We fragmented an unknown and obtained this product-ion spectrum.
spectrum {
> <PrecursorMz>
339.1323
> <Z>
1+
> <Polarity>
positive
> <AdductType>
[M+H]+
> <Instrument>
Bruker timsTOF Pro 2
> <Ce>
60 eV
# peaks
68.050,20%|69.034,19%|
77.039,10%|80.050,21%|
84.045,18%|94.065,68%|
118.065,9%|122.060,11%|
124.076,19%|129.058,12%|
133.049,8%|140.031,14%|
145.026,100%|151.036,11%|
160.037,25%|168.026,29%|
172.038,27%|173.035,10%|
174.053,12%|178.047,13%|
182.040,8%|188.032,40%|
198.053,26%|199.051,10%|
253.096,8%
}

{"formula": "C17H17F3N2O2", "smiles": "CCN(C(=O)c1oc(C2CC2)nc1C)c1ccc(C(F)(F)F)cc1"}
